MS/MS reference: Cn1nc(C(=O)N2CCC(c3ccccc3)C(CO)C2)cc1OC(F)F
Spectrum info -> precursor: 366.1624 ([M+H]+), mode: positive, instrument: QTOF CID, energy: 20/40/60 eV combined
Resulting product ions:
**+++ >30%** 125.035,175.032,366.163
**++ 5-30%** 348.151
**+ <5%** 117.070,129.070,157.101,174.128,218.074
